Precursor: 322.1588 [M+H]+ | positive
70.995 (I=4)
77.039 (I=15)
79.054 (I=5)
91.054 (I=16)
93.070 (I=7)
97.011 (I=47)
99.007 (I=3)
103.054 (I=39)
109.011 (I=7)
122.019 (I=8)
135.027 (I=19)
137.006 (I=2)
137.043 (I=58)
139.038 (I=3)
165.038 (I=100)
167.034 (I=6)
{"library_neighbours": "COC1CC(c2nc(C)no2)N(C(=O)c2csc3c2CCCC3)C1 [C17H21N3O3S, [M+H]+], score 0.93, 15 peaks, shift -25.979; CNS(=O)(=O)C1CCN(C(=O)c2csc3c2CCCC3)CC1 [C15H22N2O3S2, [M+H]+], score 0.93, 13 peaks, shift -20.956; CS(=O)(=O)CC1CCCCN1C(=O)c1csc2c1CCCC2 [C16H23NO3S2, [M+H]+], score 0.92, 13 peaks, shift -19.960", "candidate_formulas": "C24H19N (-0.7 ppm), C16H23N3O2S (+1.3 ppm), C10H23ClF3N5O (-8.7 ppm), C13H25Cl2N5 (+8.8 ppm); 33 CHNOPSFCl formulas within 10 ppm", "formula": "C16H23N3O2S", "fragments": "165.038 C9H9OS+; 137.043 C8H9S+; 135.027 C8H7S+; 122.019 C7H6S+; 97.011 C5H5S+", "smiles": "s1cc(C(=O)N2CCCN(CC(N)=O)CC2)c2c1CCCC2", "name": "2-[4-(4,5,6,7-tetrahydro-1-benzothiophene-3-carbonyl)-1,4-diazepan-1-yl]acetamide", "instrument": "Bruker timsTOF Pro 2", "collision_energy": "60 eV", "ccs": "177.5"}
